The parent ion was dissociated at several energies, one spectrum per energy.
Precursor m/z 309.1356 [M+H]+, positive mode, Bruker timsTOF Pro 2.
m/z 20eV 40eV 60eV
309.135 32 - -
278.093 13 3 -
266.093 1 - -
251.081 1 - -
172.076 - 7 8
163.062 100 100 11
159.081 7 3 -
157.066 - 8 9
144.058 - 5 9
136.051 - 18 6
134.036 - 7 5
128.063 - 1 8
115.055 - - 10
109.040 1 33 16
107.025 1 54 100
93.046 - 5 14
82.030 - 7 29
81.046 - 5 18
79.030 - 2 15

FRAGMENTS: 278.093 C16H12N3O2+; 163.062 C7H7N4O+; 136.051 C6H6N3O+; 115.055 C9H7+
FORMULA: C17H16N4O2
SMILES: Cc1noc2ncnc(N3CC=C(c4ccc(O)cc4)CC3)c12
